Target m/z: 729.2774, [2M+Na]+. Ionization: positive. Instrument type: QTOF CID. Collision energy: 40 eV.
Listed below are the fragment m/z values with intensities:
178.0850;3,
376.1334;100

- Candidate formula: C18H21F2NO4
- SMILES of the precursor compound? O=C(O)CCN(CC1CCCO1)C(=O)C1CC1c1cccc(F)c1F
